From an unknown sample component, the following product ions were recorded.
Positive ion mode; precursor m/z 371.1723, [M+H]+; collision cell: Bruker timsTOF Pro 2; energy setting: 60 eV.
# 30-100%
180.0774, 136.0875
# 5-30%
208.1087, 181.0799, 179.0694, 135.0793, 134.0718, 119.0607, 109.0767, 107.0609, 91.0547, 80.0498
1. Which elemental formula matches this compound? C19H22N4O4
2. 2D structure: CCOC(=O)N1CCc2nn(CC(=O)NCc3ccccc3)c(=O)cc2C1
